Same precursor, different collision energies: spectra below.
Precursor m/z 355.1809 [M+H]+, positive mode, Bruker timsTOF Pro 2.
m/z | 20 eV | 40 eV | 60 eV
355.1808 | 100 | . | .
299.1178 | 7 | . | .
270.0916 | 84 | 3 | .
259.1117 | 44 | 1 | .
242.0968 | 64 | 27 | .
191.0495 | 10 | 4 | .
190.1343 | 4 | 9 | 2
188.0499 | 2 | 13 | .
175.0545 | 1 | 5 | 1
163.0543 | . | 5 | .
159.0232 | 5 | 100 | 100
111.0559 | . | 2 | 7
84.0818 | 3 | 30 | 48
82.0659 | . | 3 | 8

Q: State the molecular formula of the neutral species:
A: C16H26N4O3S
Q: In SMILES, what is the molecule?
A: CCC1CCN1C(=O)C1CCCN(S(=O)(=O)c2c(C)n[nH]c2C)C1
